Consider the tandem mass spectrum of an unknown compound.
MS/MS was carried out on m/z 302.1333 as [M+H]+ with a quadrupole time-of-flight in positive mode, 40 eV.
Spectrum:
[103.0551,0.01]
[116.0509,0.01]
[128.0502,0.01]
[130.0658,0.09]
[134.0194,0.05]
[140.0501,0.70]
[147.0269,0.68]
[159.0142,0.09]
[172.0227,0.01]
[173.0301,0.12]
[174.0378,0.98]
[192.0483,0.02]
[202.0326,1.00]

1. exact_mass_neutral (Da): 301.1249
2. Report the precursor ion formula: C16H20N3OS+
3. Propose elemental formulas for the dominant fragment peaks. 202.0326 C11H8NOS+, 174.0378 C10H8NS+, 173.0301 C10H7NS+, 159.0142 C9H5NS+
4. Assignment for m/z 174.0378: C10H8NS+
5. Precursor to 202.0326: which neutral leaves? C5H12N2
6. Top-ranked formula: C16H19N3OS
7. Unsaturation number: 9
8. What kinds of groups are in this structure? amide; tertiary amine; pyridine; piperazine; thiophene
9. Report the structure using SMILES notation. Cc1nc(-c2ccsc2)ccc1C(=O)N1CCN(C)CC1
